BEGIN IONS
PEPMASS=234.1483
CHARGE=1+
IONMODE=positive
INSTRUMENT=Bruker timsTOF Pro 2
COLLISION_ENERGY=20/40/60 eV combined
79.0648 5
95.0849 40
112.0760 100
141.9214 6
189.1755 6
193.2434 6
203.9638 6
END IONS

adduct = [M+H-H2O]+
neutral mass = 251.1521
candidate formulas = C12H23F2NS (-1.3 ppm), C14H21NO3 (-2.2 ppm), C7H21N7OS (-4.9 ppm), C10H17N7O (+8.5 ppm); 9 CHNOPSFCl formulas within 10 ppm
formula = C14H21NO3
smiles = CN(C(=O)CC1=CCCCC1)C1CC(C(=O)O)C1
